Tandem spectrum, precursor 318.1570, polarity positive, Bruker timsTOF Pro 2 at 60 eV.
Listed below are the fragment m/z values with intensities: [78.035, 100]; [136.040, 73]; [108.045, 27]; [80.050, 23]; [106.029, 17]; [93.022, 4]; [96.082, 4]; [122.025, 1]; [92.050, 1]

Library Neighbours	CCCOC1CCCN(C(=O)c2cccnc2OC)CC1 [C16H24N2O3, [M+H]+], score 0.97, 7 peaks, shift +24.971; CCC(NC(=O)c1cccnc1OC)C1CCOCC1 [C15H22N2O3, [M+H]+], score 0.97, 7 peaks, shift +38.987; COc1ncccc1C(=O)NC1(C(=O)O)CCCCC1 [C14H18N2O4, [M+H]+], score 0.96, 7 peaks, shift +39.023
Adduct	[M+H]+
Candidate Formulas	C15H19N5O3 (+2.9 ppm), C15H27NO2S2 (+4.4 ppm), C12H23N5O3S (-7.7 ppm), C8H24FN7OS2 (+9.3 ppm); 32 CHNOPSFCl formulas within 10 ppm
Formula	C15H19N5O3
Fragments	136.040 C7H6NO2+; 108.045 C6H6NO+; 106.029 C6H4NO+; 80.050 C5H6N+; 78.035 C5H4N+
Smiles	COc1ncccc1C(=O)N1CCCC(O)(Cn2ccnn2)C1
